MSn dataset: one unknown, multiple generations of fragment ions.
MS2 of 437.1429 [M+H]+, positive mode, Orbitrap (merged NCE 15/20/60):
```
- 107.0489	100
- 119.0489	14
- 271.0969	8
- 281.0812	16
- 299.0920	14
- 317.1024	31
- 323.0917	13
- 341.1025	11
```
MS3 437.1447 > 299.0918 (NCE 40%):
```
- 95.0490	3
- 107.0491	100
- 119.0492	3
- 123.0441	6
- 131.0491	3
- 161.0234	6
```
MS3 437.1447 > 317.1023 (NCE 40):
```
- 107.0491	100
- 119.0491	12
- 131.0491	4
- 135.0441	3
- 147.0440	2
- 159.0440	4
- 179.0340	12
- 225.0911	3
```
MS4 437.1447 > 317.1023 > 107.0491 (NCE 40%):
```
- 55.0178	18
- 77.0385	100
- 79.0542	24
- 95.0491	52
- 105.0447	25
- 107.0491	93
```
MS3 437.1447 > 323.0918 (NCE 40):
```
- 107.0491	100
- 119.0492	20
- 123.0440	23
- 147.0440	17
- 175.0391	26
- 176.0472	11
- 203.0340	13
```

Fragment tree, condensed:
C21H25O10+ -(C4H10O5)-> C17H15O5+
C21H25O10+ -(C4H8O4)-> C17H17O6+ -(C10H10O5)-> C7H7O+
C21H25O10+ -(C2H10O5)-> C19H15O5+
Q: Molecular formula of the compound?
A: C21H24O10
Q: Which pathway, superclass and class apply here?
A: Shikimates and Phenylpropanoids > Flavonoids > Chalcones
Q: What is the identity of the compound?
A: Coatlin A
Q: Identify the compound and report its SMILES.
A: O=C(c1ccc(O)c(C2OC(CO)C(O)C(O)C2O)c1O)C(O)Cc1ccc(O)cc1
Q: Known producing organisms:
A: Pterocarpus marsupium, Crotalaria trichotoma
